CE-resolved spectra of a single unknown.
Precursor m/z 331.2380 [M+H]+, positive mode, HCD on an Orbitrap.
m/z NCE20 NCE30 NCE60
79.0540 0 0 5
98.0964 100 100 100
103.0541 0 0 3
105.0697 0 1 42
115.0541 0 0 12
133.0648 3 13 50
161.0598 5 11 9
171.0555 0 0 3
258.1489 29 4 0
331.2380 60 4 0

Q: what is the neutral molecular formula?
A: C20H30N2O2
Q: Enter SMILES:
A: CCN(CC)CC1CCN(C(=O)C2CC2c2cccc(O)c2)CC1
